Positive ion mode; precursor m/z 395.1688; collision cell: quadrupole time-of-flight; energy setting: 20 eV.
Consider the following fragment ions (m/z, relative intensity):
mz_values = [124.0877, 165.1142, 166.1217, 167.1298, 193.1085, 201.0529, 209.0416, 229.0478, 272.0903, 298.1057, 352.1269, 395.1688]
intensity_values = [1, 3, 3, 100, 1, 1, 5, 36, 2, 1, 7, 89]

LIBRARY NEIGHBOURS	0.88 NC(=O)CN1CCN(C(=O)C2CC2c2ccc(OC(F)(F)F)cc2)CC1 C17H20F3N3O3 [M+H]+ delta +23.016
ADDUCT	[M+H]+
NEUTRAL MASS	394.1617
CANDIDATE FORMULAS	C19H21F3N4O2 (-0.3 ppm), C14H24F6N4S (-2.7 ppm), C16H22F4N4O3 (-3.2 ppm), C16H31ClF3O3P (-9.2 ppm); 121 CHNOPSFCl formulas within 10 ppm
FORMULA	C19H21F3N4O2
RDBE	10
SMILES	Cn1cc(N2CCN(C(=O)C3CC3c3ccc(OC(F)(F)F)cc3)CC2)cn1
